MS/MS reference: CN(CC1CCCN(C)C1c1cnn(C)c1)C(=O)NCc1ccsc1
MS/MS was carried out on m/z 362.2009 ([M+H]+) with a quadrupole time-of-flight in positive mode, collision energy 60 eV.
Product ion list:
abundant, >30%: 95.0606 [C5H7N2+]	135.0920 [C8H11N2+]
less abundant, 5-30%: 77.0387 [C6H5+]	79.0542 [C6H7+]	93.0447 [C5H5N2+]	93.0572 [C6H7N+]	94.0653 [C6H8N+]	97.0109 [C5H5S+]	106.0654 [C7H8N+]	107.0726 [C7H9N+]	108.0811 [C7H10N+]	110.0969 [C7H12N+]	119.0606 [C7H7N2+]	120.0684 [C7H8N2+]	149.1081 [C9H13N2+]
low abundance, <5%: 96.0804 [C6H10N+]
